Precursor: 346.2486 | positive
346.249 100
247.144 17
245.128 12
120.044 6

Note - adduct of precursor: [M+H]+
Formula: C20H31N3O2
Key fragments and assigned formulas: 247.144 C14H19N2O2+, 245.128 C14H17N2O2+, 120.044 C7H6NO+
Which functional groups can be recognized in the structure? amide, urea, benzene ring
Molecular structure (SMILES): CCCN(CCC)C(=O)c1ccc(NC(=O)NC2CCCCC2)cc1
Instrument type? Orbitrap ID-X
Which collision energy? 20% (normalized)
